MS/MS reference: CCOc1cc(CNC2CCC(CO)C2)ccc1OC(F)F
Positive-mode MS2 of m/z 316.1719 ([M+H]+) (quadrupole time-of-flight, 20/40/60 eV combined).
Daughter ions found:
strong (>30%): 123.045 151.076 201.073 [C10H11F2O2+]
medium (5-30%): 316.173 [C16H24F2NO3+]
weak (<5%): 77.039 105.034 153.035
